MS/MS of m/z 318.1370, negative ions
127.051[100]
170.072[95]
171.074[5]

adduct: [M-H]-
neutral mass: 319.1445
candidate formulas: C15H18FN5O2 (-0.6 ppm), C15H26FNOS2 (+0.9 ppm), C12H19F2N5O3 (-4.1 ppm), C17H21NO5 (+7.2 ppm), C15H23F2NO2S (+7.9 ppm); 34 CHNOPSFCl formulas within 10 ppm
formula: C15H18FN5O2
precursor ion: C15H17FN5O2-
fragments: 170.072 C10H8N3-, 127.051 C5H7N2O2-
name: N-{2-[({1-[(2-fluorophenyl)methyl]-1H-pyrazol-5-yl}carbamoyl)amino]ethyl}acetamide
smiles: CC(=O)NCCNC(=O)Nc1ccnn1Cc1ccccc1F
instrument: Bruker timsTOF Pro 2
collision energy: 20 eV
ccs: 177.8
